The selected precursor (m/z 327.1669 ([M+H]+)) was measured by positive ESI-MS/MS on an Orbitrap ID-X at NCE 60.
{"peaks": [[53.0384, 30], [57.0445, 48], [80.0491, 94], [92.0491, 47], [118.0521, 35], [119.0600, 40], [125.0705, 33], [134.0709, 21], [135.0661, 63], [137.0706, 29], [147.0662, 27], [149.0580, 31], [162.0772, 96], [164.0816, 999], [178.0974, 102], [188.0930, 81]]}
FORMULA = C15H18N8O
SMILES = Cc1nnc2ccc(N3CC(N(C)c4nccn(C)c4=O)C3)nn12
